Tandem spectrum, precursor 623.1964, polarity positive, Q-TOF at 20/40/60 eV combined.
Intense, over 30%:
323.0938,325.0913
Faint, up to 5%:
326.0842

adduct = [2M+Na]+
neutral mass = 300.1041
formula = C14H18ClFN2O2
